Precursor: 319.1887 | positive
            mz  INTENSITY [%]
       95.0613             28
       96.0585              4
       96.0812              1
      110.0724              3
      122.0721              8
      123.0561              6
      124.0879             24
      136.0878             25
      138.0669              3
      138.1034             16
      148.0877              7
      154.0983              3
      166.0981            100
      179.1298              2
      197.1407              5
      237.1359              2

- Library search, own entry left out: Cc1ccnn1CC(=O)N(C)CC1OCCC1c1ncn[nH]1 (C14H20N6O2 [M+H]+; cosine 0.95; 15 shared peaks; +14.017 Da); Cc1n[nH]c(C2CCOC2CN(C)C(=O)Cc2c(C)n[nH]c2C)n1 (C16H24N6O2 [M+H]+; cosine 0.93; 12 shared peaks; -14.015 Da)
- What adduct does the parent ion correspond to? [M+H]+
- Theoretical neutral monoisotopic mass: 318.1804
- Formulas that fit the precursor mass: C15H22N6O2 (+3.1 ppm), C12H23F5N4 (-9.0 ppm), C17H31ClOS (+9.5 ppm); 24 CHNOPSFCl formulas within 10 ppm
- Which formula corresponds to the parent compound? C15H22N6O2
- Main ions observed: 166.0981 C8H12N3O+, 148.0877 C8H10N3+, 138.1034 C7H12N3+, 136.0878 C7H10N3+, 124.0879 C6H10N3+, 123.0561 C6H7N2O+, 122.0721 C6H8N3+, 95.0613 C5H7N2+
- Any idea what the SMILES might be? Cc1n[nH]c(C2CCOC2CN(C)C(=O)Cn2nccc2C)n1
- Instrument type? Bruker timsTOF Pro 2
- Energy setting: 40 eV
